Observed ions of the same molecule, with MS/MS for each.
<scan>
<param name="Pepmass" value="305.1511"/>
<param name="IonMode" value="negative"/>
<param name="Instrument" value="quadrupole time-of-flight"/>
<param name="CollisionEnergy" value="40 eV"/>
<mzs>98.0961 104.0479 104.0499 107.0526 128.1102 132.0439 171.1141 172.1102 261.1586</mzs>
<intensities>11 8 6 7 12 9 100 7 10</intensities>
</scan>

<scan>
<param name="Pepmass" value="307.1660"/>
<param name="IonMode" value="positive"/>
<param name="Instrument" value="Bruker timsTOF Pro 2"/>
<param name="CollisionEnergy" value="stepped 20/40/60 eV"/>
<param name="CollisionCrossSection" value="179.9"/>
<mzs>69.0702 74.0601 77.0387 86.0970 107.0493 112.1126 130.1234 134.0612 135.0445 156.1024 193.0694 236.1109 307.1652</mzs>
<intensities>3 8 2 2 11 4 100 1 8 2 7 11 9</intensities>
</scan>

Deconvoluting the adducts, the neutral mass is 306.1584 from 305.1511 as [M-H]-; 306.1587 from 307.1660 as [M+H]+.
Q: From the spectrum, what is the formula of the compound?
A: C16H22N2O4
Q: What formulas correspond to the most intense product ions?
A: from the [M-H]- precursor, 128.1102 C7H14NO-, 107.0526 C7H7O-
Q: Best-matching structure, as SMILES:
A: CCCC1CN(C(=O)NCc2ccc(C(=O)O)cc2)CCO1
